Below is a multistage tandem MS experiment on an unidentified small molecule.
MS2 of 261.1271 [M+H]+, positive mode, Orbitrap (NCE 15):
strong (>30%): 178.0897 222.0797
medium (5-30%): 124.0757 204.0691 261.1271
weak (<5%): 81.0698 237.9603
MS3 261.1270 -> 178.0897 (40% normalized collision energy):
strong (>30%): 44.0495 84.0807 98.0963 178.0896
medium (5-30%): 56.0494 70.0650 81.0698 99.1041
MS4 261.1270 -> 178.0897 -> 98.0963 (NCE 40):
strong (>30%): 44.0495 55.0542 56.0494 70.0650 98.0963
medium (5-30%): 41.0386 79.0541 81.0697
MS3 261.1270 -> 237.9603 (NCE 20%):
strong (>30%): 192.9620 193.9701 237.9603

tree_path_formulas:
C11H21N2O3S+ -(C4H5NO)-> C7H16NO2S+ -(CH4O2S)-> C6H12N+
Q: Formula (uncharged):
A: C11H20N2O3S
Q: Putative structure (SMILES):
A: CS(=O)(=O)CC1CCCN(C(=O)NC2CC2)C1
